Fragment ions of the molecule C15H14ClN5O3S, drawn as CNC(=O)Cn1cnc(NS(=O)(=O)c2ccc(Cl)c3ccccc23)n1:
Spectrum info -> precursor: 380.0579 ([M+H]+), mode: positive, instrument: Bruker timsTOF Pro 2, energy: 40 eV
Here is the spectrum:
strong (>30%): 97.0512 [C3H5N4+] 155.0806 161.0158 [C10H6Cl+] 162.0235 216.0327
medium (5-30%): 177.0108 224.9777 [C10H6ClO2S+] 243.0438
CCS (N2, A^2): 187.3
